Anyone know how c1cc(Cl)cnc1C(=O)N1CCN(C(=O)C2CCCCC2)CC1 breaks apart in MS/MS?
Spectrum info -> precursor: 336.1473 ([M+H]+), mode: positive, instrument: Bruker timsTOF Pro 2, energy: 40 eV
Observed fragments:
over 30%:
139.9908, 183.0316, 226.0741
5 to 30%:
83.0865, 111.9920, 165.0365, 208.0634
up to 5%:
130.0047, 145.1039, 146.0742, 157.9995
